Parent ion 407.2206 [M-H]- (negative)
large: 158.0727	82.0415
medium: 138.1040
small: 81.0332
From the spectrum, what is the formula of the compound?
C22H28N6O2
What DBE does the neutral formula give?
12
Structure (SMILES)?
CC(C)Cn1nccc1NC(=O)C(=O)Nc1cc(-c2ccccc2)nn1C(C)(C)C
Identified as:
N'-(1-tert-butyl-3-phenyl-1H-pyrazol-5-yl)-N-[1-(2-methylpropyl)-1H-pyrazol-5-yl]ethanediamide
Instrument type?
Bruker timsTOF Pro 2
Energy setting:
60 eV
Collision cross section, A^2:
212.9
